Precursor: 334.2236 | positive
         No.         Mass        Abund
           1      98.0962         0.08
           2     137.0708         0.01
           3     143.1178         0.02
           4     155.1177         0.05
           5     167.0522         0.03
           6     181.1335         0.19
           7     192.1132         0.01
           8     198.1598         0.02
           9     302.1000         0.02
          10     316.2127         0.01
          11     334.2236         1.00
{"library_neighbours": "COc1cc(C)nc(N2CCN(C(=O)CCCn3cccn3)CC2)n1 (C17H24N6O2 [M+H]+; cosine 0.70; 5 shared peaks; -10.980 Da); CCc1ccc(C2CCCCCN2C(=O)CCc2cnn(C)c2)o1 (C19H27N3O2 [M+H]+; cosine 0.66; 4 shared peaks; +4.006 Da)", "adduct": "[M+H]+", "formula": "C17H27N5O2", "precursor_ion": "C17H28N5O2+", "smiles": "CCN1CCCC(N2CC(NC(=O)Cc3cc(C)nn3C)C2)C1=O", "instrument": "Orbitrap ID-X", "collision_energy": "NCE 20"}
